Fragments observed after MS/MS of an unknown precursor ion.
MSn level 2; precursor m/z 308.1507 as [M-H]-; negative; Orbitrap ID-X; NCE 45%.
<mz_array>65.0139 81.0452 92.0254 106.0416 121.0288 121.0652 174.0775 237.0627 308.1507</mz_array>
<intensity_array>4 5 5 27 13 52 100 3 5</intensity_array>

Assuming [M-H]-, what neutral mass results? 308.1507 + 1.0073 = 309.1580 Da.
The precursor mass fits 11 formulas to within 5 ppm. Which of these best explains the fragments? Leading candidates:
C9H23N7O3S -1.1 ppm, 90%
C16H23NO5 +1.1 ppm, 45%
C17H19N5O -3.2 ppm, 93%
C10H24N5O4P +4.5 ppm, 42%
Tied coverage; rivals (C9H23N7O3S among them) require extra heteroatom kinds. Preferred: C17H19N5O, -3.2 ppm, RDBE 11.
Candidate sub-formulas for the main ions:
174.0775 C8H8N5-, loss of C9H10O
121.0652 C8H9O-, loss of C9H9N5
92.0254 C4H2N3-, loss of C13H16N2O
81.0452 C4H5N2-, loss of C13H13N3O
65.0139 C3HN2-, loss of C14H17N3O
Annotated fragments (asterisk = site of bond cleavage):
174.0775 *Nc1cc(-n2ccnc2C)ncn1
121.0652 *Cc1cccc(OC)c1
92.0254 *Nc1cc(*)ncn1
81.0452 *n1ccnc1C
Annotation: COc1cccc(CCNc2cc(-n3ccnc3C)ncn2)c1, C17H19N5O
